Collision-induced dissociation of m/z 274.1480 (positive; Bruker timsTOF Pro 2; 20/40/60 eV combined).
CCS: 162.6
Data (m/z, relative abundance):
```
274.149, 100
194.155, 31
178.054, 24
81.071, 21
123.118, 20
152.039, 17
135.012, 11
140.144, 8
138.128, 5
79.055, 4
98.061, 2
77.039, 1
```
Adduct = [M+H]+
Formula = C13H23NO3S
Smiles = CC1CC2CCCCC2N1C(=O)CCS(C)(=O)=O
Name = 3-methanesulfonyl-1-(2-methyl-octahydro-1H-indol-1-yl)propan-1-one
